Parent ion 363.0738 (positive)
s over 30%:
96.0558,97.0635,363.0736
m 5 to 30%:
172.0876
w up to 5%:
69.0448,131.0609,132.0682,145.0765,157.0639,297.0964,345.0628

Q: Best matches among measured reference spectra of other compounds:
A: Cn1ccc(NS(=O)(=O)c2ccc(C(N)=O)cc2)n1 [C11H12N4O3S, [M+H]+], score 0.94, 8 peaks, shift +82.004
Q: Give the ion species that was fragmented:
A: [M+H]+
Q: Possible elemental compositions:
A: C13H13F3N4O3S (+1.3 ppm), C11H21F2N2O3PS2 (-9.4 ppm), C12H21ClF2N2O2S2 (-9.9 ppm); 151 CHNOPSFCl formulas within 10 ppm
Q: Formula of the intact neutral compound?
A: C13H13F3N4O3S
Q: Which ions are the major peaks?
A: 96.0558 C4H6N3+, 69.0448 C3H5N2+
Q: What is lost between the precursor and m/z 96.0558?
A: C9H8F3NO3S
Q: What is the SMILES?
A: O=C(NCC(F)(F)F)c1ccc(S(=O)(=O)Nc2ccn(C)n2)cc1
Q: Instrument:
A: Bruker timsTOF Pro 2
Q: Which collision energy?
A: stepped 20/40/60 eV
Q: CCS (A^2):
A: 186.8
